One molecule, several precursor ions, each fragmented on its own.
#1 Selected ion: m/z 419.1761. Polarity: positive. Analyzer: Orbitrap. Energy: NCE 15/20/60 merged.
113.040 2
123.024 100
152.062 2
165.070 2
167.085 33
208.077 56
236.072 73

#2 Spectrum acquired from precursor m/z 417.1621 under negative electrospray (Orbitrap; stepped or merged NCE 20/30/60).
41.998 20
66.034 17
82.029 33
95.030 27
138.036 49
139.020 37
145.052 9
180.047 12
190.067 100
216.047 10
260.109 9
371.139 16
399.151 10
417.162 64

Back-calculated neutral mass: 418.1688 from 419.1761 as [M+H]+, 418.1694 from 417.1621 as [M-H]-.
FORMULA	C25H23FN2O3
FRAGMENTS	from the [M-H]- precursor, 190.067 C11H9FNO-, 138.036 C7H5FNO-, 95.030 C6H4F-, 82.029 C4H4NO-, 41.998 CNO-
SMILES	O=C(c1ccc(F)cc1)N1CC(O)CC1C(=O)NCc1ccc(-c2ccccc2)cc1
